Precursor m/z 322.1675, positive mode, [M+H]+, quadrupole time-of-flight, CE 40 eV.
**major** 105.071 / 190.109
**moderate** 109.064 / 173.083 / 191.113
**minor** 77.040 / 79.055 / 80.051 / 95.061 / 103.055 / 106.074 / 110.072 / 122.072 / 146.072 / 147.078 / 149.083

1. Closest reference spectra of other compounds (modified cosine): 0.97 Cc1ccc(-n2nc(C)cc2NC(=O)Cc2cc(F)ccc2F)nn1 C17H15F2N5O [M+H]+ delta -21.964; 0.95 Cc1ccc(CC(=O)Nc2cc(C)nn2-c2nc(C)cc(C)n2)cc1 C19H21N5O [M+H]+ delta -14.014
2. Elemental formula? C18H19N5O
3. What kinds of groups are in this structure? amide; benzene ring; pyrazole
4. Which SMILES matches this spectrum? Cc1cccc(CC(=O)Nc2cc(C)nn2-c2ccc(C)nn2)c1
